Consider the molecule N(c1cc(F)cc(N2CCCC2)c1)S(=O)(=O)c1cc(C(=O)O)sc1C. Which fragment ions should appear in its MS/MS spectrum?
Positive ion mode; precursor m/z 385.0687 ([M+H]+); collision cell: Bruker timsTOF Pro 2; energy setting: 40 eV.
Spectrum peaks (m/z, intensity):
S > 30 %: [180.1063]
M 5–30 %: [178.0906; 153.0953; 152.0812; 138.0592]
W ≤ 5 %: [385.0689 [C16H18FN2O4S2+]; 367.0589 [C16H16FN2O3S2+]; 139.0670 [C7H8FN2+]]
